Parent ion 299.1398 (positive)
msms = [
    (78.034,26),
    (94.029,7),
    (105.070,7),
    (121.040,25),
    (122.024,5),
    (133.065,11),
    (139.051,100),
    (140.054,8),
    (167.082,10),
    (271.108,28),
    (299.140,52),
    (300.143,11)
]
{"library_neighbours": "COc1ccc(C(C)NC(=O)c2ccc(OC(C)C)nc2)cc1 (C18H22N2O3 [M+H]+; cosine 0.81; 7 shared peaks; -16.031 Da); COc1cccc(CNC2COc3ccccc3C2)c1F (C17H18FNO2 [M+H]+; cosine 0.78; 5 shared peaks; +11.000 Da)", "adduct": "[M+H]+", "neutral_mass": "298.1317", "candidate_formulas": "C17H18N2O3 (+2.6 ppm), C8H23N6O2PS (-5.2 ppm), C15H15FN6 (-5.7 ppm); 33 CHNOPSFCl formulas within 10 ppm", "formula": "C17H18N2O3", "precursor_ion": "C17H19N2O3+", "fragments": "271.108 C15H15N2O3+; 139.051 C6H7N2O2+; 78.034 C5H4N+", "smiles": "CCOc1ccc(C(=O)NC2CCOc3ccccc32)cn1", "name": "N-(3,4-dihydro-2H-1-benzopyran-4-yl)-6-ethoxypyridine-3-carboxamide", "instrument": "Bruker timsTOF Pro 2", "collision_energy": "stepped 20/40/60 eV", "ccs": "178.4"}
